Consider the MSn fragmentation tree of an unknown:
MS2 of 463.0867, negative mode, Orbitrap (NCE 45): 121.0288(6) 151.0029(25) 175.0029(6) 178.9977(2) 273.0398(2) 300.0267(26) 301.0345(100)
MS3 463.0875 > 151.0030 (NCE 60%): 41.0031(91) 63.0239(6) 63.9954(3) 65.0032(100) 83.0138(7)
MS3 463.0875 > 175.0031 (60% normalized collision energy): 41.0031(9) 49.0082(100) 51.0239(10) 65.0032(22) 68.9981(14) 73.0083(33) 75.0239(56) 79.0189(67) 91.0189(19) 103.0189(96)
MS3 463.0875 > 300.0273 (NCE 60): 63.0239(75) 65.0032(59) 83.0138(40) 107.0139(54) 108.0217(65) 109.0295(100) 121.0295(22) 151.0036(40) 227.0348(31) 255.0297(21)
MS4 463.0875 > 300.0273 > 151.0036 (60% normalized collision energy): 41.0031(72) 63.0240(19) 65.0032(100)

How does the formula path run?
C21H19O12- -(C12H16O8)-> C9H3O4-
C21H19O12- -(C6H11O5)-> C15H8O7-
ADDUCT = [M-H]-
FORMULA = C21H20O12
CLASS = Flavonoids
SMILES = O=c1c(O)c(-c2ccc(O)c(O)c2)oc2cc(OC3OC(CO)C(O)C(O)C3O)cc(O)c12
NAME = Quercimeritrin
